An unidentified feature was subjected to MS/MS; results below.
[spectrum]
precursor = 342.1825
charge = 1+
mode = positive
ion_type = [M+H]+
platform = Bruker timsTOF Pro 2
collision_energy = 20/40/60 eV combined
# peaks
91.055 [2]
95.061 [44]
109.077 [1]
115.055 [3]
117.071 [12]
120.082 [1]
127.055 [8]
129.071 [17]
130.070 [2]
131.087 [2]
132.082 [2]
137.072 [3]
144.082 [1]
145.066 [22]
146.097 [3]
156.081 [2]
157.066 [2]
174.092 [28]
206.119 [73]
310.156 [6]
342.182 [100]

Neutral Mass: 341.1739
Precursor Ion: C19H24N3O3+
Fragments: 310.156 C18H20N3O2+; 206.119 C12H16NO2+; 174.092 C11H12NO+; 145.066 C10H9O+; 129.071 C10H9+; 127.055 C10H7+; 117.071 C9H9+; 95.061 C5H7N2+
Neutral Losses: CH4O (methanol) to 310.156
Formula: C19H23N3O3
Rdbe: 10
Groups: ester; amide; methoxy; benzene ring; pyrrolidine; pyrazole
Smiles: COC(=O)C1CN(C(=O)CCc2cnn(C)c2)CC1c1ccccc1
